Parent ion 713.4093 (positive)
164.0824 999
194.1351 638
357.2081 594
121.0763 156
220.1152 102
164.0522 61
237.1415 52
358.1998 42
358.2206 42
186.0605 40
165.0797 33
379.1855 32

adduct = [2M+H]+
formula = C20H25FN4O
fragments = 357.2081 C20H26FN4O+, 164.0824 C8H10N3O+, 121.0763 C7H9N2+
groups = urea; benzene ring; piperidine; imidazole; aryl fluoride
smiles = Cc1cc(F)ccc1C1CCN(C(=O)NC2CCc3[nH]cnc3C2)CC1
instrument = Bruker timsTOF Pro 2
collision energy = 60 eV
ccs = 274.7
